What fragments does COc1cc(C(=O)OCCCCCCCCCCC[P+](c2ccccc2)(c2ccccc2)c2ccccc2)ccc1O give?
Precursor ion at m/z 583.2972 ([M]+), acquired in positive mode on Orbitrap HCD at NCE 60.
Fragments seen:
+++, above 30% of base peak: 262.0909 [C18H15P+]; 275.0992 [C19H16P+]; 289.1149 [C20H18P+]; 415.2558 [C29H36P+] | ++, 5-30%: 108.0123; 183.0364 [C12H8P+]; 184.0440 [C12H9P+]; 185.0517 [C12H10P+]; 199.0673 [C13H12P+]; 261.0832 [C18H14P+]; 263.0990 [C18H16P+]; 317.1459 [C22H22P+]; 331.1613 [C23H24P+]; 345.1768 [C24H26P+]; 431.2500 [C29H36OP+] | +, below 5%: 186.0594 [C12H11P+]; 200.0749 [C13H13P+]; 303.1307 [C21H20P+]; 359.1931 [C25H28P+]; 373.2083 [C26H30P+]
